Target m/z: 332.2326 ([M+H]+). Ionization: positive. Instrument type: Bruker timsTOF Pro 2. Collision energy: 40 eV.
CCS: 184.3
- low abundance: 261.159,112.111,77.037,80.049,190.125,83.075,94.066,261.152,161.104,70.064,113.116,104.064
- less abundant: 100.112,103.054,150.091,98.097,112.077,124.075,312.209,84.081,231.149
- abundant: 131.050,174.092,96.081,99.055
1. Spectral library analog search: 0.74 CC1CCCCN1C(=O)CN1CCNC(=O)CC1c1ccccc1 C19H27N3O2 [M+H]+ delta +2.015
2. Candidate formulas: C9H27F2N9O2 (-0.8 ppm), C14H29F4N3O (+2.0 ppm), C19H29N3O2 (-2.0 ppm), C16H30FN3O3 (-5.4 ppm), C17H34NO3P (-7.0 ppm); 11 CHNOPSFCl formulas within 10 ppm
3. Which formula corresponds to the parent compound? C19H29N3O2
4. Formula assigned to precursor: C19H30N3O2+
5. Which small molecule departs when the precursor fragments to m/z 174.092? C8H18N2O
6. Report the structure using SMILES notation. COc1ccc(C)cc1NC(=O)CN1CCCC1CN1CCCC1
